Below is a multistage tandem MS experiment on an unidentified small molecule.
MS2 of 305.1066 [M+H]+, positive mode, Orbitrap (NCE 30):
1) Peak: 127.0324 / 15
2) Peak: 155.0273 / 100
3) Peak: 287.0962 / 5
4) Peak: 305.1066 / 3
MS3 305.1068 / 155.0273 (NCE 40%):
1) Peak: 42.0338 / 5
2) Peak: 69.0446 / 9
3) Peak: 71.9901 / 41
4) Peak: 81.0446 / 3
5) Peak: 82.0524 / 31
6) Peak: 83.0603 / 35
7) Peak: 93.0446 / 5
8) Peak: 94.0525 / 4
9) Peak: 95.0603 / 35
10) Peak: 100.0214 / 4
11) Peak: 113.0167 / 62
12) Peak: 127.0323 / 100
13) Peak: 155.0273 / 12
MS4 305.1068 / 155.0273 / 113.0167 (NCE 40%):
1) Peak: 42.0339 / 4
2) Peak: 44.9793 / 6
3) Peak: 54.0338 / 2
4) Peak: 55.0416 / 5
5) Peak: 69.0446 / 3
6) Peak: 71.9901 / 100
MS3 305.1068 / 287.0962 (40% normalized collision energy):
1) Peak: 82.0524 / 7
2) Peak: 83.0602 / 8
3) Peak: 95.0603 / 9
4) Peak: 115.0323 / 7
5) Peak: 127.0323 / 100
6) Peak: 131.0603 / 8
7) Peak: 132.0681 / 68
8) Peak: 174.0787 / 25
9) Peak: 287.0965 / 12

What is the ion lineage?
C14H17N4O2S+, minus C8H10N2O gives C6H7N2OS+, minus C2H2O gives C4H5N2S+
C14H17N4O2S+, minus H2O gives C14H15N4OS+
Elemental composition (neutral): C14H16N4O2S. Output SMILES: CC(=O)Nc1ccc(NC(=O)CSc2nccn2C)cc1.
